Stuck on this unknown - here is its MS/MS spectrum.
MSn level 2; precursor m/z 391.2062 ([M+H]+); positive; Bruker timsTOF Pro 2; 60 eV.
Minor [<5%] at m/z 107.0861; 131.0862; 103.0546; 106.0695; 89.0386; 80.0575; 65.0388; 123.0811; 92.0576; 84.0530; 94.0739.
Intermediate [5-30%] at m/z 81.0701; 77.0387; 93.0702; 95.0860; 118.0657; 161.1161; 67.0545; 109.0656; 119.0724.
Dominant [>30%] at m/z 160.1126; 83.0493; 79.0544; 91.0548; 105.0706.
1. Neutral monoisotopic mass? 390.1977
2. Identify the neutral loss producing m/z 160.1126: C10H17NO3S
3. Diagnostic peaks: 91.0548 = benzyl/tropylium, 77.0387 = phenyl
4. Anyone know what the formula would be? C21H30N2O3S
5. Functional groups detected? secondary amine; sulfonamide; benzene ring; pyrrolidine
6. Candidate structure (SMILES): O=S(=O)(c1ccc(CNC2C3CCOC3C23CCCC3)cc1)N1CCCC1
